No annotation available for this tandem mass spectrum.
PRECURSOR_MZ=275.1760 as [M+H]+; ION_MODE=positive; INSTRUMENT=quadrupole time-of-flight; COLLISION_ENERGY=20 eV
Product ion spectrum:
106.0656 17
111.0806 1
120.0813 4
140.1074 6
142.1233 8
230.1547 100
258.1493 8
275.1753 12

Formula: C16H22N2O2
Smiles: c1ccccc1C(N)C(=O)N1CCC2OCCCC2C1
